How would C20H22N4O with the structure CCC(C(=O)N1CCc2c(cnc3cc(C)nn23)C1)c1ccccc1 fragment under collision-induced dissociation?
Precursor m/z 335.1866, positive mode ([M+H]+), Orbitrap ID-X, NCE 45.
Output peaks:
>30%: [91.054 160.087 171.092 225.139]
5-30%: [119.085 172.087 189.113 223.123]
